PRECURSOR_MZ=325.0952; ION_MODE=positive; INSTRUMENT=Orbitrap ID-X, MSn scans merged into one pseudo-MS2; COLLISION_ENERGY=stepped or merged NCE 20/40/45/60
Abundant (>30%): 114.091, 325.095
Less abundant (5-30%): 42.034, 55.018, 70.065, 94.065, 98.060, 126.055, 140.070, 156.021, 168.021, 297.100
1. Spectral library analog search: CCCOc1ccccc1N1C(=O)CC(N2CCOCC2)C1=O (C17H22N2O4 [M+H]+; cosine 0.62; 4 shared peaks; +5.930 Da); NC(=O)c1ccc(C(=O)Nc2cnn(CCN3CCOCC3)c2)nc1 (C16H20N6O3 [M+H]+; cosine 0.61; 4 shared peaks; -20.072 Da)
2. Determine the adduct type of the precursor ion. [M+H]+
3. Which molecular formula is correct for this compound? C15H17ClN2O4
4. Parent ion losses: CO (carbon monoxide) to 297.100
5. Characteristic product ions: 70.065 = pyrrolinium (proline/pyrrolidine immonium)
6. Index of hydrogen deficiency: 8
7. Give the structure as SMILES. COc1ccc(N2C(=O)CC(N3CCOCC3)C2=O)cc1Cl
